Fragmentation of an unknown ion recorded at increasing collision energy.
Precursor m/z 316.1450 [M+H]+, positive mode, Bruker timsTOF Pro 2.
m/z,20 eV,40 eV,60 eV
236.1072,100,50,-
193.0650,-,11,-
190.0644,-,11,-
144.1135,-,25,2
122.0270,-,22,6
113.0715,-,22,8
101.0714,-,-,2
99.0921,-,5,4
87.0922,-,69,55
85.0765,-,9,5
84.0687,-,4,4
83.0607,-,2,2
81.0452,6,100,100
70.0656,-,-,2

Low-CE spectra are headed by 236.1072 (C8H18N3O3S+); high-CE spectra are headed by 81.0452 (C4H5N2+).
{"fragments": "236.1072 C8H18N3O3S+, 193.0650 C6H13N2O3S+, 190.0644 C6H12N3O2S+, 144.1135 C6H14N3O+, 122.0270 C3H8NO2S+, 113.0715 C5H9N2O+, 87.0922 C4H11N2+, 81.0452 C4H5N2+", "formula": "C12H21N5O3S", "smiles": "CCS(=O)(=O)NCC(=O)N1CCN(Cc2cn[nH]c2)CC1"}
